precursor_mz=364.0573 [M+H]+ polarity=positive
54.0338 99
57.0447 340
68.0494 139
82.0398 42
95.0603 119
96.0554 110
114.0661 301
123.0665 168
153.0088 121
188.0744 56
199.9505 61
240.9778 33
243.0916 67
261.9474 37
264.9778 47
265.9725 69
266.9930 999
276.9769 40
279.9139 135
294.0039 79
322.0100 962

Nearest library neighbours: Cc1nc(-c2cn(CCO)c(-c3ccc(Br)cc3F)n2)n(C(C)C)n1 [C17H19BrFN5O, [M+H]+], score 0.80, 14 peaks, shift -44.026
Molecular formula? C15H15BrFN5
PRECURSOR_FORMULA: C15H16BrFN5+
What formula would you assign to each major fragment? 322.0100 C12H10BrFN5+, 243.0916 C12H10FN5+, 240.9778 C9H7BrFN2+, 95.0603 C5H7N2+, 82.0398 C3H4N3+
Precursor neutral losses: C3H6 (propene) to 322.0100
Canonical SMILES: Cc1nc(-c2cnc(-c3ccc(Br)cc3F)[nH]2)n(C(C)C)n1
MS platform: Orbitrap ID-X
CE: NCE 60%
